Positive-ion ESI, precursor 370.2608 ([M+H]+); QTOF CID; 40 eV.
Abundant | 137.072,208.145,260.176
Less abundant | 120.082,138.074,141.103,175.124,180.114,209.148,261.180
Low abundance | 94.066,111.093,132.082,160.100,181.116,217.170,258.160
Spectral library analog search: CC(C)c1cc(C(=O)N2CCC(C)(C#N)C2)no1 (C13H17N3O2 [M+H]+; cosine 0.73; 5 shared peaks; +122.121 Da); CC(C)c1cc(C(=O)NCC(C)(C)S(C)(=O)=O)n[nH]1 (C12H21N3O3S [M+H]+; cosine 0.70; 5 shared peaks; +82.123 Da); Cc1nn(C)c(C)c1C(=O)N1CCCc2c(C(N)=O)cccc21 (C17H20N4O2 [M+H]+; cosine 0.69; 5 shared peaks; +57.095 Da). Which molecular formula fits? C21H31N5O. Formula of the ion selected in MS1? C21H32N5O+. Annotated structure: CC(CCN1CCN(c2ccccc2)CC1)NC(=O)N1CCC(C#N)CC1.
